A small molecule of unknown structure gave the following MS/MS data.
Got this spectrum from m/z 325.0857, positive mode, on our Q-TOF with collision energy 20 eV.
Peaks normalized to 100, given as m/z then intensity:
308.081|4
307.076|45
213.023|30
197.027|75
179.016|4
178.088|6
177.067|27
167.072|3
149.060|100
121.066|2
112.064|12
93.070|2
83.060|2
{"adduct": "[M+H]+", "neutral_mass": "324.0780", "precursor_ion": "C14H17N2O5S+", "fragments": "307.076 C14H15N2O4S+, 213.023 C9H9O4S+, 197.027 C9H9O3S+, 179.016 C9H7O2S+, 149.060 C9H9O2+, 112.064 C5H8N2O+", "formula": "C14H16N2O5S", "smiles": "CCc1oncc1NS(=O)(=O)c1cc(C)c(C)c(C(=O)O)c1"}
